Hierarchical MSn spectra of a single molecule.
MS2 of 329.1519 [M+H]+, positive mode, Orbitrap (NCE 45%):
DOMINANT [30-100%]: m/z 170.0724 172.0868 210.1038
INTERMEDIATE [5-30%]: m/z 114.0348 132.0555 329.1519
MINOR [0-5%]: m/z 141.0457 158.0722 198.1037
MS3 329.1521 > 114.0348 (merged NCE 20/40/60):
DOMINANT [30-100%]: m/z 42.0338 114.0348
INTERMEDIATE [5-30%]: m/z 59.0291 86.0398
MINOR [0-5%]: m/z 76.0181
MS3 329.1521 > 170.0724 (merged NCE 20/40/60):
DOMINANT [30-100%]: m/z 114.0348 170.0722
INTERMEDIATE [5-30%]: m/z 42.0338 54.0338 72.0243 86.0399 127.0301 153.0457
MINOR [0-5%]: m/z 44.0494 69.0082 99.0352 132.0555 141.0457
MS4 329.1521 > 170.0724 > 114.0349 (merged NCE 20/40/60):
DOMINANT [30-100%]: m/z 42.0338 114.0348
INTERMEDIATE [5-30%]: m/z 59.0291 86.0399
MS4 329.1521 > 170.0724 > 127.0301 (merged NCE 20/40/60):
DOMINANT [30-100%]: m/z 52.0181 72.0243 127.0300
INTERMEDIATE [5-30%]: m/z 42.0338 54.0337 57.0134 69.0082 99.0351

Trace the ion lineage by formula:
C16H18FN6O+ -(C9H9N3)-> C7H9FN3O+ -(C2H4N2)-> C5H5FNO+
C16H18FN6O+ -(C9H9N3)-> C7H9FN3O+ -(C2H5N)-> C5H4FN2O+
- Formula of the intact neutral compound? C16H17FN6O
- Structural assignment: Cc1nc(N(C)CC2CN(c3ccc(C#N)cn3)C2)[nH]c(=O)c1F
